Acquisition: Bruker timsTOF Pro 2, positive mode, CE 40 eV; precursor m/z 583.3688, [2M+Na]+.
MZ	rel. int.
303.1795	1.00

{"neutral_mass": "280.1899", "formula": "C14H24N4O2", "fragments": "303.1795 C14H24N4NaO2+"}
